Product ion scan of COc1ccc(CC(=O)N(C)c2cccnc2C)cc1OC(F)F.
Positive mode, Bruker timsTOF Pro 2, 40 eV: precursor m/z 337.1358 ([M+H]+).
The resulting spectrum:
# intense [30-100%]
110.060; 149.071 [C8H9N2O+]; 187.057 [C9H9F2O2+]
# moderate [5-30%]
92.050 [C6H6N+]; 121.076 [C7H9N2+]; 122.083; 123.092 [C7H11N2+]; 239.118 [C15H15N2O+]
Ion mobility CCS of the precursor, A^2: 172.4
